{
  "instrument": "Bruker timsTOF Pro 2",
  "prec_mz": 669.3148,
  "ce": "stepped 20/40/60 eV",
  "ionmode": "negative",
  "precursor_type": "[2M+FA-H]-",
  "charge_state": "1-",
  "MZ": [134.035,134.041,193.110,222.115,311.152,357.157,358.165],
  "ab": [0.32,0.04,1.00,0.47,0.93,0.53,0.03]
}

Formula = C17H20N4O2
Fragments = 311.152 C17H19N4O2-, 193.110 C9H13N4O-, 134.035 C6H4N3O-
Smiles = Cc1cc(NC(=O)C2CCCN2C(=O)Cc2ccccc2)[nH]n1
